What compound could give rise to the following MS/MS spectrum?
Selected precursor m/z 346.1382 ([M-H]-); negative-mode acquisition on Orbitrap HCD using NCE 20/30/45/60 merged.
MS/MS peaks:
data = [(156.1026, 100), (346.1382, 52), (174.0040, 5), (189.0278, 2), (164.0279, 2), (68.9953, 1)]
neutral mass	347.1457
precursor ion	C15H19F3N3O3-
fragments	174.0040 C6HF3N2O-; 156.1026 C8H14NO2-
formula	C15H20F3N3O3
rdbe	6
groups	carboxylic acid; amide; piperidine; pyrazole; trifluoromethyl
smiles	Cn1cc(CC(=O)N2CCCC(CCC(=O)O)C2)c(C(F)(F)F)n1
